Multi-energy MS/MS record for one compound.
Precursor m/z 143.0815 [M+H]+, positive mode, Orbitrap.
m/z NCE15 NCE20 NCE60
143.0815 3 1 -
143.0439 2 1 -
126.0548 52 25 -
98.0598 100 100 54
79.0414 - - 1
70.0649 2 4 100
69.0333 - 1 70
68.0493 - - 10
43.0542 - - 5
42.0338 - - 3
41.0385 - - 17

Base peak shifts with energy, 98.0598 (C5H8NO+) first, then 70.0649 (C4H8N+) at the top of the ramp.
Q: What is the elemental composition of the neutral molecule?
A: C6H10N2O2
Q: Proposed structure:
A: NC(=O)CN1CCCC1=O
Q: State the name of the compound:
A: piracetam
